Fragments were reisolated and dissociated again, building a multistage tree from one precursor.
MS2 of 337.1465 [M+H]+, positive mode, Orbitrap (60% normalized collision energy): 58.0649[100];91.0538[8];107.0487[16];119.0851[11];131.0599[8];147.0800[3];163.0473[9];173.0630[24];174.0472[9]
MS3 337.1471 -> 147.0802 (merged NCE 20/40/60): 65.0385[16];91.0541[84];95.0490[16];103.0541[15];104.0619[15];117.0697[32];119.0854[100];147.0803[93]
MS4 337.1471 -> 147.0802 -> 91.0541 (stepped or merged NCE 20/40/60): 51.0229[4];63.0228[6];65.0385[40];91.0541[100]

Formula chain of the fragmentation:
C16H19F2N4O2+ -(C6H8F2N4O)-> C10H11O+ -(C3H4O)-> C7H7+
1. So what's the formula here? C16H18F2N4O2
2. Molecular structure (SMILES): c1cn(CC(F)F)nc1NC(=O)N1Cc2ccccc2OCC1C
